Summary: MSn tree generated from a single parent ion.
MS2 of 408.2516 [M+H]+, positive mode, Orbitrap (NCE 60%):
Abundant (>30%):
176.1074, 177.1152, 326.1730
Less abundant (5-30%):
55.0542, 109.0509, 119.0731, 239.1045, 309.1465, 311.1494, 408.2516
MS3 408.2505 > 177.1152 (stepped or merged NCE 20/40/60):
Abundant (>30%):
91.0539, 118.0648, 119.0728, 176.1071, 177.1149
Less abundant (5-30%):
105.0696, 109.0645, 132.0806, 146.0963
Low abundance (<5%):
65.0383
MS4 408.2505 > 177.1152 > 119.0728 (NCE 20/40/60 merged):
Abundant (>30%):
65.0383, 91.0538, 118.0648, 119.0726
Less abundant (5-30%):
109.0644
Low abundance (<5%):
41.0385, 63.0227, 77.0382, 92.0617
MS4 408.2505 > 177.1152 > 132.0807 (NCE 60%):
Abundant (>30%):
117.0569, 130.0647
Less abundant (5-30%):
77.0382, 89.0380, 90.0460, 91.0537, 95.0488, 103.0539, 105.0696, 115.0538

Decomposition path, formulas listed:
C22H30N7O+ -(C11H15N6)-> C11H15NO+ -(C3H6O)-> C8H9N+
C22H30N7O+ -(C11H15N6)-> C11H15NO+ -(C2H5O)-> C9H10N+
Question: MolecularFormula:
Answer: C22H29N7O
Question: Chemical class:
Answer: Organoheterocyclic compounds > Oxazinanes > Morpholines
Question: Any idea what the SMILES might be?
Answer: Cc1cc(N2CCOCC2)ccc1Nc1nc(NC2CCCCC2)c2[nH]cnc2n1
